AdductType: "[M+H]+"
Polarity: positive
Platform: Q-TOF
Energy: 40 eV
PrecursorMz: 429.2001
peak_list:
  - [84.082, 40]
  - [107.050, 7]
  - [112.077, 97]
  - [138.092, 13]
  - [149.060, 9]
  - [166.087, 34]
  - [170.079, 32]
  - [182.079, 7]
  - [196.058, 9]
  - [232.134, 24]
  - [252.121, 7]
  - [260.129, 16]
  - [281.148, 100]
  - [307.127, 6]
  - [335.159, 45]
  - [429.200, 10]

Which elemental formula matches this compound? C21H27F3N2O4
SMILES: O=C(CCOc1ccccc1)N1CCCC(C(=O)N2CCC(O)(C(F)(F)F)CC2)C1
